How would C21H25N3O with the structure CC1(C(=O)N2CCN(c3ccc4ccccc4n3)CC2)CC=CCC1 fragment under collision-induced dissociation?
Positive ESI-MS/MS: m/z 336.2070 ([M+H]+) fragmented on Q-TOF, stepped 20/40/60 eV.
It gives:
67.055 8 C5H7+
93.070 6 C7H9+
95.086 96 C7H11+
128.050 4 C9H6N+
171.092 11 C11H11N2+
212.119 4 C13H14N3+
214.134 10 C13H16N3+
336.208 100 C21H26N3O+
CCS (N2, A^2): 179.6
